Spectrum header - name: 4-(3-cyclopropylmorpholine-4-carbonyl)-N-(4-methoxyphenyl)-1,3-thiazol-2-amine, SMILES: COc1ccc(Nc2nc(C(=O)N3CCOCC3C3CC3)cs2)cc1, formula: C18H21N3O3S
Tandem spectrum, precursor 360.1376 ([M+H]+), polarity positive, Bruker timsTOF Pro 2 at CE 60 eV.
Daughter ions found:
- S (above 30% of base peak): 122.0607 [C7H8NO+], 134.0608 [C8H8NO+], 150.0013, 165.0248 [C8H7NOS+], 216.0235 [C10H6N3OS+], 217.0315
- M (5-30%): 107.0496 [C7H7O+], 108.0570, 120.0451 [C7H6NO+], 164.0171 [C8H6NOS+], 190.0202 [C9H6N2OS+], 232.0550 [C11H10N3OS+]
Collision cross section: 190.1
